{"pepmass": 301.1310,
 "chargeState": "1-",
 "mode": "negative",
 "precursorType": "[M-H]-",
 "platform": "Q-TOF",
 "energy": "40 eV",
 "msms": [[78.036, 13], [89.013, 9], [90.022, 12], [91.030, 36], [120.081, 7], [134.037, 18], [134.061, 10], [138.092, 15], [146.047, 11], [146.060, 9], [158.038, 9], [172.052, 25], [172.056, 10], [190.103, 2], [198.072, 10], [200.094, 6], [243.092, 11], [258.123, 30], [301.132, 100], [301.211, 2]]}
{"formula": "C15H18N4O3", "smiles": "O=C(c1ccc2n[nH]c(=O)n2c1)N1CCOCC1CC1CC1", "name": "6-[3-(cyclopropylmethyl)morpholine-4-carbonyl]-2H,3H-[1,2,4]triazolo[4,3-a]pyridin-3-one"}
